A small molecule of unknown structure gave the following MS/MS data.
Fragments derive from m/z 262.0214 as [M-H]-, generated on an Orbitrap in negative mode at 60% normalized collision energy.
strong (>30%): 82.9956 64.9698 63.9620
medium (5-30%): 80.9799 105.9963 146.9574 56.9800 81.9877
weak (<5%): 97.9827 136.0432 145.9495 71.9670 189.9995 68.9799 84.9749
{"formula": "C9H13NO4S2", "smiles": "OC(=O)c1cc(S(=O)(=O)N(CC)CC)cs1"}
